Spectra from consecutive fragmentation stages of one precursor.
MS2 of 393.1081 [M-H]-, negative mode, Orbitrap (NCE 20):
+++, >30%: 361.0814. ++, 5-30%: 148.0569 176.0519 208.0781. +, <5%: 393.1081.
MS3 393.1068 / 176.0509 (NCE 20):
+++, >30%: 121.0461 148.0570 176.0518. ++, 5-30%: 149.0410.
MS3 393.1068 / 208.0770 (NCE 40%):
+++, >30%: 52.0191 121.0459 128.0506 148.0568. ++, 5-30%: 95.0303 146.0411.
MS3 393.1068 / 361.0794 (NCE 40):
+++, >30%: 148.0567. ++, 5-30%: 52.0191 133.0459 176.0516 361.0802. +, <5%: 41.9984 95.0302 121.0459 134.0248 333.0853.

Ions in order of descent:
C19H16F3N2O4-, minus C5H6F3NO3 gives C14H10NO-
C19H16F3N2O4-, minus CH4O gives C18H12F3N2O3-
Chemical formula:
C19H17F3N2O4
Top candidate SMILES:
COC(=O)N1CCc2ccc(F)cc2C1C(=O)Nc1cccc(OC(F)F)c1
